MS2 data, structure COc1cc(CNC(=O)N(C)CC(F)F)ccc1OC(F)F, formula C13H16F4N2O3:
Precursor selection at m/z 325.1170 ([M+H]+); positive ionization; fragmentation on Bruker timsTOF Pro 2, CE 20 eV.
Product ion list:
abundant (above 30% of base peak): m/z 122.0419 [C4H6F2NO+], 187.0573
less abundant (5-30%): m/z 137.0605, 151.0688 [C5H9F2N2O+], 325.1181 [C13H17F4N2O3+]
low abundance (below 5%): m/z 96.0626 [C3H8F2N+]
